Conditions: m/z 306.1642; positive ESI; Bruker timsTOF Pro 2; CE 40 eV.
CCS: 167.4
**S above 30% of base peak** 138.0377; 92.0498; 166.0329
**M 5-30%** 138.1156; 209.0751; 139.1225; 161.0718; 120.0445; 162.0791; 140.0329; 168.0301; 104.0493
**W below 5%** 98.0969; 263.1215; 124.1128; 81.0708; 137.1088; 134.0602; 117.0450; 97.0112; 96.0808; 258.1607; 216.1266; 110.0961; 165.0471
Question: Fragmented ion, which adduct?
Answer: [M+H]+
Question: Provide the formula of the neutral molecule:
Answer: C16H23N3OS
Question: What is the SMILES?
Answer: CSCc1cccnc1C(=O)N1CCN2CCCCC2C1
